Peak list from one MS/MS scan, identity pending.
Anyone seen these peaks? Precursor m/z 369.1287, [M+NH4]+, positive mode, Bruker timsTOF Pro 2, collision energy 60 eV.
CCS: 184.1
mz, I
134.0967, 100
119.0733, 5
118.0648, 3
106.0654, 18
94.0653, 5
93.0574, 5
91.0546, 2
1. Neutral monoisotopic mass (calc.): 351.0941
2. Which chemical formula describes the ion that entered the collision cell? C17H22FN2O4S+
3. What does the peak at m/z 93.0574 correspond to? C6H7N+
4. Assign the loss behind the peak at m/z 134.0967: C8H10FNO4S
5. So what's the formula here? C17H18FNO4S
6. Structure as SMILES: c1cc(F)c(C)c(S(=O)(=O)Nc2ccc(C(C)(C)C(=O)O)cc2)c1
